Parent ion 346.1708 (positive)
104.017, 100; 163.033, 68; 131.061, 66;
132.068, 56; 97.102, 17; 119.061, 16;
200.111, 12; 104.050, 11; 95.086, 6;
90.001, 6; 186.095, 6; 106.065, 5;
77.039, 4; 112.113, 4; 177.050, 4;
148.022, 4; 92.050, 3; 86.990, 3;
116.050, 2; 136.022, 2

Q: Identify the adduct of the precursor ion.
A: [M+H]+
Q: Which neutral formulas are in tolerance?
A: C18H29Cl2NO (+2.6 ppm), C11H22F3N5O4 (+3.3 ppm), C17H23N5OS (+3.5 ppm), C11H28ClN5O3S (+9.8 ppm); 46 CHNOPSFCl formulas within 10 ppm
Q: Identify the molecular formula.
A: C17H23N5OS
Q: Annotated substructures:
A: amide; thioether; benzene ring
Q: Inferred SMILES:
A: c1ccc(-n2nnnc2CSCC(=O)NC2CCC(C)CC2)cc1
Q: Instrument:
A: Bruker timsTOF Pro 2
Q: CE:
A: 40 eV
Q: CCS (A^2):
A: 189.8
